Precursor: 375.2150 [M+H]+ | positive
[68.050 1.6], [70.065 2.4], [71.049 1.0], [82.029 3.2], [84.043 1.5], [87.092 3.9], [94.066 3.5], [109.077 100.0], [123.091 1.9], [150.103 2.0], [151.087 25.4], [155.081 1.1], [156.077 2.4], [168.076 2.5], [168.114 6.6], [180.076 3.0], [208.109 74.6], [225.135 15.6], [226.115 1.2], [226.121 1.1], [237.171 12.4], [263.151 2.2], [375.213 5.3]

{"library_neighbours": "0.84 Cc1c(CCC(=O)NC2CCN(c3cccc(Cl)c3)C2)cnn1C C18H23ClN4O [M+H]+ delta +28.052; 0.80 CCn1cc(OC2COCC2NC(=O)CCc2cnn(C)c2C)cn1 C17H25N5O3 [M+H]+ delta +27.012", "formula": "C18H26N6O3", "fragments": "237.171 C12H21N4O+; 225.135 C10H17N4O2+; 208.109 C10H14N3O2+; 168.114 C8H14N3O+; 151.087 C8H11N2O+; 109.077 C6H9N2+; 94.066 C6H8N+; 87.092 C4H11N2+", "smiles": "O=C(CCc1cn(C)nc1C)NC1CCN(c2cc(=O)n(C)c(=O)n2C)C1", "instrument": "Bruker timsTOF Pro 2", "collision_energy": "40 eV", "ccs": "182.3"}
